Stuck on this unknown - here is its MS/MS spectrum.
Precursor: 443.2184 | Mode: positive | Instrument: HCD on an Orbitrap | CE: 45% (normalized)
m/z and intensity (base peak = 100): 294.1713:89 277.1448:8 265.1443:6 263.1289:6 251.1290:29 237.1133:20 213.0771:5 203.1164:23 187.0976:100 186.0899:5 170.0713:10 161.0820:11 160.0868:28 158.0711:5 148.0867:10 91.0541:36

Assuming [M+H]+, what neutral mass results? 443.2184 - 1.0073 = 442.2111 Da.
Elemental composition C25H26N6O2 (-1.4 ppm, RDBE 16), picked from 71 formulas within 5 ppm.
Major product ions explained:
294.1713 C17H20N5+, loss of C8H7NO2
251.1290 C15H15N4+, loss of C10H12N2O2
237.1133 C14H13N4+, loss of C11H14N2O2
203.1164 C10H13N5+, loss of C15H14NO2
187.0976 C10H11N4+, loss of C15H16N2O2
170.0713 C10H8N3+, loss of C15H19N3O2
161.0820 C8H9N4+, loss of C17H18N2O2
160.0868 C9H10N3+, loss of C16H17N3O2
91.0541 C7H7+, loss of C18H20N6O2; benzyl/tropylium
Rough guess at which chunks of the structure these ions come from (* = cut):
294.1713 *N1CCC2(C1)Nc1cccnc1N=C2NCc1ccccc1
237.1133 *C1(*)Nc2cccnc2N=C1NCc1ccccc1
203.1164 *NC1=Nc2ncccc2NC12CCN(*)C2
187.0976 *C1=Nc2ncccc2NC12CCN(*)C2
The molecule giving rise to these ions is COc1ccc(NC(=O)N2CCC3(C2)Nc2cccnc2N=C3NCc2ccccc2)cc1 (C25H26N6O2).
Compound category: Benzenoids / Benzene and substituted derivatives
